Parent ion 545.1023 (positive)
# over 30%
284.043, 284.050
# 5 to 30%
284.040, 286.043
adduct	[2M+Na]+
formula	C12H11N3O2S
instrument	Bruker timsTOF Pro 2
collision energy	40 eV
ccs	215.1
